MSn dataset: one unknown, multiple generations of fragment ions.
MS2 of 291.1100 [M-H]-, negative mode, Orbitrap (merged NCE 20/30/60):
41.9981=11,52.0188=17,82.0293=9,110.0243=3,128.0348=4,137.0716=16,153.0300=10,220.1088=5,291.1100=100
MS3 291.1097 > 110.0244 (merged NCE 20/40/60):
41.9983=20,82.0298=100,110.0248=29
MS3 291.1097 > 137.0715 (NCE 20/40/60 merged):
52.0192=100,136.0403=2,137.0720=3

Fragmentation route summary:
C13H15N4O4- -(C8H11N3O2)-> C5H4NO2-
C13H15N4O4- -(C6H6N2O3)-> C7H9N2O-
Formula	C13H16N4O4
Smiles	CCCn1nc(C(=O)NC2CCC(=O)NC2=O)ccc1=O
